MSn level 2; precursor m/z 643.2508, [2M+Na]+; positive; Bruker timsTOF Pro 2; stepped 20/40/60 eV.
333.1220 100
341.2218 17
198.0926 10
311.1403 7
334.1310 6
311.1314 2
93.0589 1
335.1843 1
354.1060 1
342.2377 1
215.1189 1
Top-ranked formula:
C18H18N2O3
Which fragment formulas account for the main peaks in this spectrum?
333.1220 C18H18N2NaO3+
Rings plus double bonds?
11
SMILES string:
c1(CN(CC)C(=O)Cn2ccc(=O)c3ccccc32)ccco1
